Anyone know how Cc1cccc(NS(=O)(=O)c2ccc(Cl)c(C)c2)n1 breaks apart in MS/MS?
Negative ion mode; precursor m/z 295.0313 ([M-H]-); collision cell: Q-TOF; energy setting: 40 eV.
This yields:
91.0292: 22
106.0528: 3
107.0606: 100
140.0267: 12
188.9781: 3
231.0689: 9
295.0324: 4
CCS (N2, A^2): 266.6
